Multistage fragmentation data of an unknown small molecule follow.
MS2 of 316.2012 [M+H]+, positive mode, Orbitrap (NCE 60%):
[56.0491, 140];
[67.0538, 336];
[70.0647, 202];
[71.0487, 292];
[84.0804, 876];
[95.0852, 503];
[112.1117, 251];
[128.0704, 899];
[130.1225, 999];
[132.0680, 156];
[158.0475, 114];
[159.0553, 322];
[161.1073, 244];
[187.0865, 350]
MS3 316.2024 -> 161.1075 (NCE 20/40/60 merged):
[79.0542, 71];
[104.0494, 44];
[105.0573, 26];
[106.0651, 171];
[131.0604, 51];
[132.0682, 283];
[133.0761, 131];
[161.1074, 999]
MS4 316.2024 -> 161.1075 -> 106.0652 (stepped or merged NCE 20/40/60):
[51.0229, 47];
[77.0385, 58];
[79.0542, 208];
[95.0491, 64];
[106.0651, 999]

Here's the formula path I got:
C18H26N3O2+ -(C8H13NO2)-> C10H13N2+ -(C3H5N)-> C7H8N+
FORMULA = C18H25N3O2
SMILES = CCn1cc(NC(=O)N2CCCCC2CCO)c2ccccc21
